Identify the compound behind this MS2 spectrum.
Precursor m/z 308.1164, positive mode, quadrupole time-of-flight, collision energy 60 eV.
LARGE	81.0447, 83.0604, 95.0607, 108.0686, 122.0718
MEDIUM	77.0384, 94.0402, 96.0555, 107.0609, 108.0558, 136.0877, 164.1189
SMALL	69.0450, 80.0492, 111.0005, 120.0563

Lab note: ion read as [M+H]+, so M = 308.1164 - 1.0073 = 307.1091 Da.
Elemental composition C15H18ClN3O2 (+1.2 ppm, RDBE 8), picked from 42 formulas within 10 ppm.
Interpreting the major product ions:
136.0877 C7H10N3+, loss of C8H9ClO2
122.0718 C6H8N3+, loss of C9H11ClO2
108.0686 C6H8N2+, loss of C9H11ClNO2
108.0558 C5H6N3+, loss of C10H13ClO2
107.0609 C6H7N2+, loss of C9H12ClNO2
96.0555 C4H6N3+, loss of C11H13ClO2
95.0607 C5H7N2+, loss of C10H12ClNO2
83.0604 C4H7N2+, loss of C11H12ClNO2
81.0447 C4H5N2+, loss of C11H14ClNO2
Fragment-to-structure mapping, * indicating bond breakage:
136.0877 *CN1CCn2cncc2C1
122.0718 *N1CCn2cncc2C1
108.0686 *CCn1cncc1C*
107.0609 *CCn1cncc1C*
The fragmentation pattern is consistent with OC(COc1ccccc1Cl)CN1CCn2cncc2C1, formula C15H18ClN3O2.
